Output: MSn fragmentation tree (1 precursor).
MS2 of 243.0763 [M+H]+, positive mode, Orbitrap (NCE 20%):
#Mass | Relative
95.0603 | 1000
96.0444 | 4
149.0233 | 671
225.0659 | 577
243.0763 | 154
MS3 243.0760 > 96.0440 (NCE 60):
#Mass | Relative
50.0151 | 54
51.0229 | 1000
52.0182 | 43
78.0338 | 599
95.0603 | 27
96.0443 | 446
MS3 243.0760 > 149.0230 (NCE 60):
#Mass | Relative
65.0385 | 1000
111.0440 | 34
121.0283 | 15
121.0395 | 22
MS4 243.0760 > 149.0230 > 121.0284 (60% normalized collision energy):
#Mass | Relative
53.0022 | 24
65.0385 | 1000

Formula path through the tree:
C13H11N2O3+ -(C5H6N2)-> C8H5O3+ -(CO)-> C7H5O2+
Q: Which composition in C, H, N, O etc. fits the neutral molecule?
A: C13H10N2O3
Q: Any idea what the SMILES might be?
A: O=C(O)c1ccccc1C(=O)Nc1ccccn1
